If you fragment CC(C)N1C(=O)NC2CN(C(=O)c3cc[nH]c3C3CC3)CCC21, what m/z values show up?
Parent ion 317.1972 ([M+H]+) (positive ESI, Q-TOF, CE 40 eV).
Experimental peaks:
77.040:5 79.055:12 106.066:100 134.061:48
Collision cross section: 170.0
